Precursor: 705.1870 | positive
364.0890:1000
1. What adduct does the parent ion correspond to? [2M+Na]+
2. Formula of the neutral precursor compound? C15H14F3N3O3
3. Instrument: Bruker timsTOF Pro 2
4. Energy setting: 40 eV
5. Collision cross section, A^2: 241.4
